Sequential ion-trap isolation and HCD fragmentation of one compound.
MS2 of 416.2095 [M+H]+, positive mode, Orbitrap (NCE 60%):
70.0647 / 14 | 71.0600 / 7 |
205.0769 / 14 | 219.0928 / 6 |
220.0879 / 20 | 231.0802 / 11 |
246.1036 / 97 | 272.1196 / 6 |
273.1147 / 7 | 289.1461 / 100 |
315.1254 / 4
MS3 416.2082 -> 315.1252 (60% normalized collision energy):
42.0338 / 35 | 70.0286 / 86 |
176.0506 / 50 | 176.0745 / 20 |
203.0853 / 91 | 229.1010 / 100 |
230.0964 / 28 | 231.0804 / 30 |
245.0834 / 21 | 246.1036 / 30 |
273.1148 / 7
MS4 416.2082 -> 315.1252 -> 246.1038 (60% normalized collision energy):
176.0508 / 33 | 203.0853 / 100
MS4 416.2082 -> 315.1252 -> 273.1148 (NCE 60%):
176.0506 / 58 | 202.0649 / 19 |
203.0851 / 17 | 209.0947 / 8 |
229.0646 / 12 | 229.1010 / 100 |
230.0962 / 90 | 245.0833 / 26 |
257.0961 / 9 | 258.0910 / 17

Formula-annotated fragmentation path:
C21H27FN5O3+ -(C5H11NO)-> C16H16FN4O2+ -(C3H3NO)-> C13H13FN3O+
C21H27FN5O3+ -(C5H11NO)-> C16H16FN4O2+ -(C2H2O)-> C14H14FN4O+
What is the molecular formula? C21H26FN5O3. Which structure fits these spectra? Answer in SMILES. O=C(NC1CCOCC1)N1CCN(c2ncnc(-c3ccc(OC)cc3)c2F)CC1.
